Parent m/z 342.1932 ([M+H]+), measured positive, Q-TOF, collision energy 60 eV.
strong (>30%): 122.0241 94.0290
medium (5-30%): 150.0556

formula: C18H23N5O2
smiles: c1cc(OCC)ncc1C(=O)N1CCCN(c2ccc(C)nn2)CC1
name: 1-(6-ethoxypyridine-3-carbonyl)-4-(6-methylpyridazin-3-yl)-1,4-diazepane
